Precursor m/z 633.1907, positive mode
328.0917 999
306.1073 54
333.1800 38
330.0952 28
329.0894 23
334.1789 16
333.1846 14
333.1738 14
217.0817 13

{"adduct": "[2M+Na]+", "neutral_mass": "305.1012", "formula": "C14H15N3O5", "smiles": "CC(OC(=O)CCn1c(=O)[nH]c(=O)c2ccccc21)C(N)=O", "name": "1-carbamoylethyl 3-(2,4-dioxo-1,2,3,4-tetrahydroquinazolin-1-yl)propanoate", "instrument": "Bruker timsTOF Pro 2", "collision_energy": "20 eV", "ccs": "231.8"}
